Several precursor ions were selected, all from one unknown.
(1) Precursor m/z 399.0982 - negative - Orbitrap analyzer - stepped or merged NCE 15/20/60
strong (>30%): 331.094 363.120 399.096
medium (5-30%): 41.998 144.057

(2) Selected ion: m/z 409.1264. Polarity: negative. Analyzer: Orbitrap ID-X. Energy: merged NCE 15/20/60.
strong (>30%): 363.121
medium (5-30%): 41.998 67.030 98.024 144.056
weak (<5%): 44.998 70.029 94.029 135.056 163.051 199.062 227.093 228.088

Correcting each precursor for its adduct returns 364.1288 from 399.0982 as [M+Cl]-; 364.1282 from 409.1264 as [M+HCOO]-.
What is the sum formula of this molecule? C18H16N6O3
Write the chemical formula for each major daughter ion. from the [M+Cl]- precursor, 363.120 C18H15N6O3-, 144.057 C8H6N3-, 41.998 CNO-
Putative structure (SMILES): c1ccoc1-c1noc(CCC(=O)NCc2ccnc(-n3ccnc3)c2)n1
